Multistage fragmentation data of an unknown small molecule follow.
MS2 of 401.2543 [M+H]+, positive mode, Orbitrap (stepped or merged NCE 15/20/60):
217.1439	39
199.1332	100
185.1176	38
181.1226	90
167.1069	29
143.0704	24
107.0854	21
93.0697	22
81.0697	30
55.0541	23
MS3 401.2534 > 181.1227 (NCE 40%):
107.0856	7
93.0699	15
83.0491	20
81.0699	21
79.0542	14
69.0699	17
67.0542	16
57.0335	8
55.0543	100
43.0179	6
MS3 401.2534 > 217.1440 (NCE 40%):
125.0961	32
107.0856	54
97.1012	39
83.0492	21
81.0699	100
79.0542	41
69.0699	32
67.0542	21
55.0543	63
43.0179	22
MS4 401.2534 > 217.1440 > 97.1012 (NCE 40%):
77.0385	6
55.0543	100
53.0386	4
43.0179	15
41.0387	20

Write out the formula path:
C21H37O7+ -(C10H20O5)-> C11H17O2+
C21H37O7+ -(C10H16O3)-> C11H21O4+ -(C4H8O4)-> C7H13+
FORMULA	C21H36O7
SMILES	CCC(O)CC1CCC(C(C)C(=O)OC(C)CC2CCC(C(C)C(=O)O)O2)O1
NAME	Bonactin
